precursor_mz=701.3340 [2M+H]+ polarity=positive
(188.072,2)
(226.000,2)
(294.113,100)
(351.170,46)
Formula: C21H22N2O3
Fragments: 351.170 C21H23N2O3+, 294.113 C18H16NO3+
Smiles: Cc1ccc2c(c1)N(C(=O)c1cccc(C(=O)NC3CC3)c1)CC(C)O2
Name: N-cyclopropyl-3-(2,6-dimethyl-3,4-dihydro-2H-1,4-benzoxazine-4-carbonyl)benzamide
Instrument: Bruker timsTOF Pro 2
Collision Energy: 40 eV
Ccs: 255.0
